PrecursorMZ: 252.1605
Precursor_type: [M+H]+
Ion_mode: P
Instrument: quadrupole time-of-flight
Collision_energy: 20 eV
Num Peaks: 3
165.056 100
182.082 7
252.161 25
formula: C14H21NO3
smiles: COc1ccc(OC)c(C(=O)NC(C)C(C)C)c1
name: 2,5-dimethoxy-N-(3-methylbutan-2-yl)benzamide
